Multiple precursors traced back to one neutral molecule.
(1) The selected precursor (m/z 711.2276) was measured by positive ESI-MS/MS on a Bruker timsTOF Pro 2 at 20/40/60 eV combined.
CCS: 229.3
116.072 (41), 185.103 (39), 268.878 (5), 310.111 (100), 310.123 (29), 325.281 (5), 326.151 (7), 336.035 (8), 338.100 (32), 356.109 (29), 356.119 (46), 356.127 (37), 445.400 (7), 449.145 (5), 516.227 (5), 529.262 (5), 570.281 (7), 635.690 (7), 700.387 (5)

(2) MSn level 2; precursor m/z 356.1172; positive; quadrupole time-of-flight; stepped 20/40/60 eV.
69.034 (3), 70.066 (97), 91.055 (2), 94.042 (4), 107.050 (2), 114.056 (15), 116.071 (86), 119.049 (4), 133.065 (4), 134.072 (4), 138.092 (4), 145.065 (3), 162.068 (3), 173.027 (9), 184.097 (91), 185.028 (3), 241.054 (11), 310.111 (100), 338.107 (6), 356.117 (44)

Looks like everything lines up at 355.1102 from 711.2276 as [2M+H]+, 355.1099 from 356.1172 as [M+H]+ neutral.
State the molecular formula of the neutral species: C16H21NO6S
Major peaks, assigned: from the [M+H]+ precursor, 310.111 C15H20NO4S+, 184.097 C9H14NO3+, 116.071 C5H10NO2+, 114.056 C5H8NO2+, 70.066 C4H8N+
Canonical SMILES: O(CCCC(=O)N1CCCC1C(=O)O)c1ccc(S(C)(=O)=O)cc1
